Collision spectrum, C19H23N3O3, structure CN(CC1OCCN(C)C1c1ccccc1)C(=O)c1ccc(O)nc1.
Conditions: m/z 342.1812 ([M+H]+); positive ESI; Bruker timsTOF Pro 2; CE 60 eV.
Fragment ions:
# Product m/z  Abundance
66.0344  6
94.0293  34
122.0244  100
Ion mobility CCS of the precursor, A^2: 184.9
